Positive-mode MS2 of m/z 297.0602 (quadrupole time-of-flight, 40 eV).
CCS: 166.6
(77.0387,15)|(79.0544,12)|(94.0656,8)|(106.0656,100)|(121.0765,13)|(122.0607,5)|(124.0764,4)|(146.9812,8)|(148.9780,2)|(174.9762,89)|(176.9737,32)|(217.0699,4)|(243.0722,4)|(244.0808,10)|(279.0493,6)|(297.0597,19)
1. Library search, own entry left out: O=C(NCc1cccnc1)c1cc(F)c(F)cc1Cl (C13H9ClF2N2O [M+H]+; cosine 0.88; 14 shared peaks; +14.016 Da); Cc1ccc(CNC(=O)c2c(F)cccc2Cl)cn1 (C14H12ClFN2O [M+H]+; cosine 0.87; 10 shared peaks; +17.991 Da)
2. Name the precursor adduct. [M+H]+
3. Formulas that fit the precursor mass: C14H11ClF2N2O (+0.4 ppm), C14H8N4O4 (-5.5 ppm), C7H8ClF3N8 (+5.6 ppm), C7H16ClF2N2O4P (+8.4 ppm), C5H12F4N6S2 (+9.5 ppm); 59 CHNOPSFCl formulas within 10 ppm
4. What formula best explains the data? C14H11ClF2N2O
5. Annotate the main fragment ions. 279.0493 C14H10ClF2N2+, 244.0808 C14H10F2N2+, 174.9762 C7H2ClF2O+, 146.9812 C6H2ClF2+, 121.0765 C7H9N2+, 106.0656 C7H8N+, 94.0656 C6H8N+, 77.0387 C6H5+
6. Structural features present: amide, benzene ring, pyridine, aryl fluoride, aryl chloride
7. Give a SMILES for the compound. c1cc(CNC(=O)c2cc(F)c(F)cc2Cl)cnc1C
